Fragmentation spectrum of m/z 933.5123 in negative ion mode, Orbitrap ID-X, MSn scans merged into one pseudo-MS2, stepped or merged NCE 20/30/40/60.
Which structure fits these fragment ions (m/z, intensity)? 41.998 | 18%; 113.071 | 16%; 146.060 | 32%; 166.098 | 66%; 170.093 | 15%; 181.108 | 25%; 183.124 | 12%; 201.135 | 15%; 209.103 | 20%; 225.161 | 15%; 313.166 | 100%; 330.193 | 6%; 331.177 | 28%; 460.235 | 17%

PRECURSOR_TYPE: [M+Cl]-. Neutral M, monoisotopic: 898.5429. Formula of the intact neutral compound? C48H70N10O7. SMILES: CCC(C)C(NC(=O)C(N)CC(C)C)C(=O)N1CCCC1C(=O)N1CCCC1C(=O)NC(Cc1ccccc1)C(=O)NC(Cc1c[nH]c2ccccc12)C(=O)NC(CCCCN)C(N)=O.
